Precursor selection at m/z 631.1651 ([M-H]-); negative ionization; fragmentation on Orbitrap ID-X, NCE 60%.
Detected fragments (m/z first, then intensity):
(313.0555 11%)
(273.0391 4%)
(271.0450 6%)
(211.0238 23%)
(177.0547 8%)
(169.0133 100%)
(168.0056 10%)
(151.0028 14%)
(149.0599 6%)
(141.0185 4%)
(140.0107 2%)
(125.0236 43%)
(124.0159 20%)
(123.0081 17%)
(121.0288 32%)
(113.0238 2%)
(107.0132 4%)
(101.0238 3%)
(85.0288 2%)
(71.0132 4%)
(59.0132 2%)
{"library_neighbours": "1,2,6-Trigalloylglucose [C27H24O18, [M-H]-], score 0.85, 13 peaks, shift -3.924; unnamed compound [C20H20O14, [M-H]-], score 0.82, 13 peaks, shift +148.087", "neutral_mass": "632.1741", "formula": "C30H32O15", "fragments": "169.0133 C7H5O5-; 125.0236 C6H5O3-; 121.0288 C7H5O2-", "diagnostic_ions": "169.0133 = gallate", "np_class": "Terpenoids / Monoterpenoids / Pinane monoterpenoids", "groups": "ester; phenol; alcohol; glycoside; benzene ring", "smiles": "CC12CC3(O)OC(O1)C1(COC(=O)c4ccccc4)C3CC21OC1OC(COC(=O)c2cc(O)c(O)c(O)c2)C(O)C(O)C1O", "name": "galloylpaeoniflorin", "main_family": "Paeoniaceae"}
